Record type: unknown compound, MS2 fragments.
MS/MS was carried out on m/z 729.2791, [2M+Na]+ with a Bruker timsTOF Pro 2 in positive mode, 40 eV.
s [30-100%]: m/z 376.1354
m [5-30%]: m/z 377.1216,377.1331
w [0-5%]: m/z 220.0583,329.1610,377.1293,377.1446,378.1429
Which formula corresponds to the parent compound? C18H21F2NO4
Structure, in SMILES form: O=C(O)CCN(Cc1cccc(F)c1F)C(=O)C1CC12CCOCC2
